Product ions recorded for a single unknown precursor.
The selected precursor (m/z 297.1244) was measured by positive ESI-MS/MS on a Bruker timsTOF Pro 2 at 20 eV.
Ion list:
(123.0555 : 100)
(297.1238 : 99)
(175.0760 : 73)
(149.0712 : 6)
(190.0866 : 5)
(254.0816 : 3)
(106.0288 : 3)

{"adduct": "[M+H]+", "formula": "C17H16N2O3", "smiles": "COc1cccc2cc(C(C)NC(=O)c3cccnc3)oc12"}
